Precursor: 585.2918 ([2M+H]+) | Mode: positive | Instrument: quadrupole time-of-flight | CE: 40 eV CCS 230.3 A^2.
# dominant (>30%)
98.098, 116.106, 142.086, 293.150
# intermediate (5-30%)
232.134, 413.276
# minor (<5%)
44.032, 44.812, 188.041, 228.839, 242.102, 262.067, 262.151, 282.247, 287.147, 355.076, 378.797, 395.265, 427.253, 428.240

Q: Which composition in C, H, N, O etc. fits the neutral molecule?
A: C15H20N2O4
Q: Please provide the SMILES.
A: CC1C(O)CCCN1C(=O)NCc1cccc(C(=O)O)c1
Q: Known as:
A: rac-3-({[(2R,3R)-3-hydroxy-2-methylpiperidine-1-carbonyl]amino}methyl)benzoic acid
